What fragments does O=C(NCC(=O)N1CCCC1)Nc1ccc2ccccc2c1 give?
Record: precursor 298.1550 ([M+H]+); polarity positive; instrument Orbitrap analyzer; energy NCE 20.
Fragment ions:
129.1024(100)
155.0818(31)
72.0809(13)
